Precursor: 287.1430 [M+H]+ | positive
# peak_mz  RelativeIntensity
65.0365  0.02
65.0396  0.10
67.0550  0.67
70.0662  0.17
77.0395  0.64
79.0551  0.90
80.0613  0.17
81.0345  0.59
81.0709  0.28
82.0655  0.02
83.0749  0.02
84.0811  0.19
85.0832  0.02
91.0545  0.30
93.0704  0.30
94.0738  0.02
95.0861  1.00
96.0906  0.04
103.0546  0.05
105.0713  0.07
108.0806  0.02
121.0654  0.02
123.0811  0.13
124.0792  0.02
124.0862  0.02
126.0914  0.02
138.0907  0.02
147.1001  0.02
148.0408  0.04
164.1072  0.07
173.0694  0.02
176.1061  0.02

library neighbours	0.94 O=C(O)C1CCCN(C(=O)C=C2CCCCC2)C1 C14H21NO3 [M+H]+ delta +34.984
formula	C13H22N2O3S
diagnostic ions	70.0662 = pyrrolinium (proline/pyrrolidine immonium)
name	(1-{bicyclo[4.1.0]heptane-7-carbonyl}pyrrolidin-2-yl)methanesulfonamide
smiles	C1CCCC2C1C2C(=O)N1CCCC1CS(N)(=O)=O
instrument	Bruker timsTOF Pro 2
collision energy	60 eV
